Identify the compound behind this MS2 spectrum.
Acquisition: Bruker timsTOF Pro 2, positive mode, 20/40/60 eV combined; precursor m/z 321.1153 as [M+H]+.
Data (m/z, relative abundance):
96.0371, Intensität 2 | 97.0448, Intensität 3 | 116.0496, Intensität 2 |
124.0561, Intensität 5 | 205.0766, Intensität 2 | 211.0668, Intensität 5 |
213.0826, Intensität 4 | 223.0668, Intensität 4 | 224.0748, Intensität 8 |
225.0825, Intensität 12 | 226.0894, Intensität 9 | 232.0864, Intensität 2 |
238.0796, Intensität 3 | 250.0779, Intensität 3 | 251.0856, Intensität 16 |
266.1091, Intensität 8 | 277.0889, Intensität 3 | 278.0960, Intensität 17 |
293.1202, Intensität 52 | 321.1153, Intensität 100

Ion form [M+H]+; neutral M computed as 321.1153 - 1.0073 = 320.1080.
Of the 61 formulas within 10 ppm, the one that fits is C18H13FN4O (+2.1 ppm, RDBE 14).
Reading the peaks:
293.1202 C17H14FN4+, loss of carbon monoxide (CO)
226.0894 C14H11FN2+, loss of C4H3N2O
225.0825 C14H10FN2+, loss of C4H4N2O
224.0748 C14H9FN2+, loss of C4H5N2O
223.0668 C14H8FN2+, loss of C4H6N2O
213.0826 C13H10FN2+, loss of C5H4N2O
211.0668 C13H8FN2+, loss of C5H6N2O
Solution: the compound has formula C18H13FN4O and SMILES Cn1c(-c2ccc(Oc3cnccn3)cc2)nc2c(F)cccc21.
